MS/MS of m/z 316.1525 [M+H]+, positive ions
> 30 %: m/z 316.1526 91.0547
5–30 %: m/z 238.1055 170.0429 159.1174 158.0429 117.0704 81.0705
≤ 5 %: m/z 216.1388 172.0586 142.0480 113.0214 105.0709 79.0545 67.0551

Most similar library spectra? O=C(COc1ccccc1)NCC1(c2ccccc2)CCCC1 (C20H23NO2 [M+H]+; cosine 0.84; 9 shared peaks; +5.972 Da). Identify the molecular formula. C16H20F3NO2. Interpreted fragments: 238.1055 C10H15F3NO2+, 170.0429 C5H7F3NO2+, 159.1174 C12H15+, 158.0429 C4H7F3NO2+, 117.0704 C9H9+, 91.0547 C7H7+, 81.0705 C6H9+. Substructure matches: amide; benzene ring; trifluoromethyl. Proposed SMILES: O=C(COCC(F)(F)F)NCC1CCCC1c1ccccc1. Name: N-[(2-phenylcyclopentyl)methyl]-2-(2,2,2-trifluoroethoxy)acetamide. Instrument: Bruker timsTOF Pro 2. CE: 20 eV.
